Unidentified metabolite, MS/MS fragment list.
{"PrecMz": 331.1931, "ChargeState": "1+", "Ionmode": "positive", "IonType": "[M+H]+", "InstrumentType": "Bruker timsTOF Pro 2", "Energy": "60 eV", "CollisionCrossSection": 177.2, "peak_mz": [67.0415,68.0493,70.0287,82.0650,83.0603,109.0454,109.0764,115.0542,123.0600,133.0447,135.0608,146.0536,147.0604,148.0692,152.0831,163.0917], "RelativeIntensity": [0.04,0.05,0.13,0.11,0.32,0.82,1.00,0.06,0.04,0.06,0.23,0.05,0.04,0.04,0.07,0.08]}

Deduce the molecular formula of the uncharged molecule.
C18H23FN4O
Proposed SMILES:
CC(NC(=O)N1CCC(Cc2ccc(F)cc2)C1)c1cnn(C)c1
